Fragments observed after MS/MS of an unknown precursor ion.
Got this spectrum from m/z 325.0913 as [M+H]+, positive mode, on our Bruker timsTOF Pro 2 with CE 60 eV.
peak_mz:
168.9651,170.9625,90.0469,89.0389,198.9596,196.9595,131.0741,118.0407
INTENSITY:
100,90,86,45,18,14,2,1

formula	C15H21BrN2O
name	{[1-(3-bromo-2-methylbenzoyl)piperidin-3-yl]methyl}(methyl)amine
smiles	CNCC1CCCN(C(=O)c2cccc(Br)c2C)C1
